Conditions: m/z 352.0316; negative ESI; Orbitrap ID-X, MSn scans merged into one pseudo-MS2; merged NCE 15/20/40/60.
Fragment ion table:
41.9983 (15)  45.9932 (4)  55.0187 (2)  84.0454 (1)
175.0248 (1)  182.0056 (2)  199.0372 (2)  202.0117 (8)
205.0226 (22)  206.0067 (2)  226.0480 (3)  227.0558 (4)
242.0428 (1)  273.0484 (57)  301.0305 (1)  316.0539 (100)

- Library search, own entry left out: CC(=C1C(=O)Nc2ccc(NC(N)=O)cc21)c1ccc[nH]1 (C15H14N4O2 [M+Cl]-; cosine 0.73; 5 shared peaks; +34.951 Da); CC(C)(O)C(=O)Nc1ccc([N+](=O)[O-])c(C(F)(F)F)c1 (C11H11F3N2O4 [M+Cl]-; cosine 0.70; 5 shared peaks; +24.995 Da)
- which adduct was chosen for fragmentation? [M+Cl]-
- Monoisotopic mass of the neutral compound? 317.0623
- Write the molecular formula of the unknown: C12H10F3N3O4
- Which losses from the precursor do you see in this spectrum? ClH (hydrogen chloride) to 316.0539
- Do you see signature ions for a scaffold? 41.9983 = cyanate
- Class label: Imidazolidines
- SMILES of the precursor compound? CC1(C)NC(=O)N(c2ccc([N+](=O)[O-])c(C(F)(F)F)c2)C1=O
- Title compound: nilutamide
